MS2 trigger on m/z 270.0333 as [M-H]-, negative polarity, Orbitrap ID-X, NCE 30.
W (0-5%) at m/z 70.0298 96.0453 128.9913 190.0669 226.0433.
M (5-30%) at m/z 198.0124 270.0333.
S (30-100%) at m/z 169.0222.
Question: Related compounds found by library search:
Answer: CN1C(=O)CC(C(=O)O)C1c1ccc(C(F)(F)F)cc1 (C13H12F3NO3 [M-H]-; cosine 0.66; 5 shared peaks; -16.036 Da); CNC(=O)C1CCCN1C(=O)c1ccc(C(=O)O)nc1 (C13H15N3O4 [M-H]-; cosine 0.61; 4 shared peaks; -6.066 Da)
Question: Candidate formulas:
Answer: C8H10ClN7S (-0.4 ppm), C12H11ClFNO3 (-2.1 ppm), C7H14ClN3O4S (+4.5 ppm), C11H3F2N7 (-4.5 ppm); 15 CHNOPSFCl formulas within 5 ppm
Question: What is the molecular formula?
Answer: C12H11ClFNO3
Question: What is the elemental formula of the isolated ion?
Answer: C12H10ClFNO3-
Question: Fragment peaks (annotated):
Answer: 198.0124 C9H6ClFNO-; 190.0669 C11H9FNO-; 169.0222 C9H7ClF-
Question: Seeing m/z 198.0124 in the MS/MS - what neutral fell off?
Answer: C3H4O2
Question: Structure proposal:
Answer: CN1C(=O)CC(C(=O)O)C1c1ccc(Cl)c(F)c1
Question: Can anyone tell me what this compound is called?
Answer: 2-(4-chloro-3-fluorophenyl)-1-methyl-5-oxopyrrolidine-3-carboxylic acid
